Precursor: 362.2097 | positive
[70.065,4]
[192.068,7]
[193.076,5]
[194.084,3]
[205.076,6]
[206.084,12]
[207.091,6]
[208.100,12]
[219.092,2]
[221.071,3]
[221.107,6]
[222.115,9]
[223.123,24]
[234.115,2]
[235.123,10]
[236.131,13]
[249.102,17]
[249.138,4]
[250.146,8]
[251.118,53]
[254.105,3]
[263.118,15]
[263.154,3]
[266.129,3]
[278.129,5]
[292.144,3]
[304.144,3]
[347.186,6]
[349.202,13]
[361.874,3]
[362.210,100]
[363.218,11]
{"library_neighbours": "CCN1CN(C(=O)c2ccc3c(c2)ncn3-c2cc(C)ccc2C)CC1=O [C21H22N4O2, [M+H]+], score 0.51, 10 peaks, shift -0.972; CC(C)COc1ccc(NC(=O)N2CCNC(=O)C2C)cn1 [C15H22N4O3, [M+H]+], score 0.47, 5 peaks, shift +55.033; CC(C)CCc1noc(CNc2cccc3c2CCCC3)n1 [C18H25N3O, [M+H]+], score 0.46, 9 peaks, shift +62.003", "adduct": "[M]+", "formula": "C22H26N4O", "fragments": "349.202 C21H25N4O+; 263.118 C17H15N2O+; 251.118 C16H15N2O+; 249.102 C16H13N2O+; 223.123 C15H15N2+; 222.115 C15H14N2+; 208.100 C14H12N2+; 206.084 C14H10N2+", "smiles": "CCc1ccc(-c2cn3cc(C(=O)N4CCCN(C)CC4)ccc3n2)cc1", "name": "1-[2-(4-ETHYLPHENYL)IMIDAZO[1,2-A]PYRIDINE-6-CARBONYL]-4-METHYL-1,4-DIAZEPANE", "instrument": "Orbitrap ID-X, MSn scans merged into one pseudo-MS2", "collision_energy": "merged NCE 20/40/45/60"}
